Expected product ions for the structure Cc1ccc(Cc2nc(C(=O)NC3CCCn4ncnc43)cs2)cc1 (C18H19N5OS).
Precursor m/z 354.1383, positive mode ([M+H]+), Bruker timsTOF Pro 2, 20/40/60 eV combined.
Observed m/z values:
high, 30-100%:
105.0704 [C8H9+] 122.0718 [C6H8N3+] 216.0483 [C12H10NOS+] 354.1393 [C18H20N5OS+]
mid, 5-30%:
148.0344 233.0748 [C12H13N2OS+]
